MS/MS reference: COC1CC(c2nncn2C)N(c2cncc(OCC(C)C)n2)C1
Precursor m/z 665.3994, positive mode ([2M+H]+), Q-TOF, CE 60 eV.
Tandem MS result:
{121.040, 21},
{162.066, 245},
{194.093, 159},
{218.128, 39},
{250.156, 999},
{333.204, 26}
